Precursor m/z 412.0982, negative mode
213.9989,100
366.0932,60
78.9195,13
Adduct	[M+HCOO]-
Neutral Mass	367.1008
Formula	C15H22BrN5O
Fragments	366.0932 C15H21BrN5O-, 213.9989 C7H9BrN3-, 78.9195 Br-
Neutral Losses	CH2O2 (formic acid from the adduct) to 366.0932
Diagnostic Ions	78.9195 = bromide
Smiles	CN(C)c1cc(NC(=O)NC2CC3CCC(C2)N3)ncc1Br
Instrument	Bruker timsTOF Pro 2
Collision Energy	stepped 20/40/60 eV
Ccs	198.7
